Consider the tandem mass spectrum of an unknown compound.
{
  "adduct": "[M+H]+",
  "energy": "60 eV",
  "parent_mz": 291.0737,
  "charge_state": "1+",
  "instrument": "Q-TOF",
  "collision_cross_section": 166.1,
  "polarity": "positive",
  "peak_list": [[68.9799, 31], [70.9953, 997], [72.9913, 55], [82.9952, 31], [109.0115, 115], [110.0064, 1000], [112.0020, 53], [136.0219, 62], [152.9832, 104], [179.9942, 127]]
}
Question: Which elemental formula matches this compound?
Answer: C13H14N4S2
Question: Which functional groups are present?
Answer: secondary amine; thiophene; pyrazole; thiazole
Question: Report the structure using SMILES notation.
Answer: c1csc(-c2nc(CNCCn3cccn3)cs2)c1
